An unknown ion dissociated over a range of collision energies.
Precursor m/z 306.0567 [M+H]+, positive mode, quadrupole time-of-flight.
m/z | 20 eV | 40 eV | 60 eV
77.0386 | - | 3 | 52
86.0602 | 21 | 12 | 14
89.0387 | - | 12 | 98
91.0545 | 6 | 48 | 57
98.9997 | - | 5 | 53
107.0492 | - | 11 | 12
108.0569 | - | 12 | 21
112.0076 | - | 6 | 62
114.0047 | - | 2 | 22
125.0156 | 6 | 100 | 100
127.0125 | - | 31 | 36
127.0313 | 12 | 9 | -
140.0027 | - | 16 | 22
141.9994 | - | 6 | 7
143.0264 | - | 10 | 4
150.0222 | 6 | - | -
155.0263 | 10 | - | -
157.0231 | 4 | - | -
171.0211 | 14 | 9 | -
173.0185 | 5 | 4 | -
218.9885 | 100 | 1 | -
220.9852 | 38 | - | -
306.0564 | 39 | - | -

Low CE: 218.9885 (C8H8ClO3S+) most intense. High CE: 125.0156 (C7H6Cl+) most intense.
Fragments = 218.9885 C8H8ClO3S+, 155.0263 C8H8ClO+, 127.0313 C7H8Cl+, 125.0156 C7H6Cl+, 107.0492 C7H7O+, 91.0545 C7H7+, 89.0387 C7H5+, 86.0602 C4H8NO+
Formula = C12H16ClNO4S
Smiles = COc1cc(C)c(Cl)cc1S(=O)(=O)N1CCOCC1
